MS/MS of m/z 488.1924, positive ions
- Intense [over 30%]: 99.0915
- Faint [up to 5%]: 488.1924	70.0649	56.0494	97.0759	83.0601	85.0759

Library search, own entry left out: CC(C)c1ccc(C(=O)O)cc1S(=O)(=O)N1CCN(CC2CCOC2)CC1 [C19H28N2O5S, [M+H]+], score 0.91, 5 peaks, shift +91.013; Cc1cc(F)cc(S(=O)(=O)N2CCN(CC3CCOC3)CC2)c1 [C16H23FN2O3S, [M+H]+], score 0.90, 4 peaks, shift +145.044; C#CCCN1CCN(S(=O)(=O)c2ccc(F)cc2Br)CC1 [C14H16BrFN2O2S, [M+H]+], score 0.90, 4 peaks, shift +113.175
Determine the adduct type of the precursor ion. [M+H]+
Best-fit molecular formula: C24H24F3N5O3
Annotate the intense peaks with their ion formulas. 99.0915 C5H11N2+
Determine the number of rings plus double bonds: 14
Identify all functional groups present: lactam; secondary amine; tertiary amine; benzene ring; piperazine; trifluoromethyl
Which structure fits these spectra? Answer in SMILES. c1c(-c2nc(CN3CCNCC3)no2)cc(C)c2c1CN(Cc1ccc(OC(F)(F)F)cc1)C2=O
Instrument: Orbitrap ID-X
Collision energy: NCE 20%
